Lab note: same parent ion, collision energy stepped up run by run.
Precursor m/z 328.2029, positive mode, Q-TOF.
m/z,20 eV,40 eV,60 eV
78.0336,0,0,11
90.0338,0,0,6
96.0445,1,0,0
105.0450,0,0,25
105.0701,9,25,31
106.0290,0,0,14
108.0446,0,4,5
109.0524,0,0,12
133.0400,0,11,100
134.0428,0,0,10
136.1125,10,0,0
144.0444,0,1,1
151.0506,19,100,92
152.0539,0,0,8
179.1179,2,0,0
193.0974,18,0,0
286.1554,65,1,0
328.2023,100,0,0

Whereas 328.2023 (C19H26N3O2+) is the most intense fragment under gentle conditions, 133.0400 (C7H5N2O+) prevails under harsh ones.
How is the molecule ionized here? [M+H]+. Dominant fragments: 286.1554 C16H20N3O2+; 193.0974 C10H13N2O2+; 151.0506 C7H7N2O2+; 133.0400 C7H5N2O+; 109.0524 C6H7NO+; 106.0290 C6H4NO+; 105.0701 C8H9+; 105.0450 C6H5N2+. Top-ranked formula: C19H25N3O2. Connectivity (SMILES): CCCOc1ccc(CNC(=O)N(C)Cc2ccccc2C)cn1.
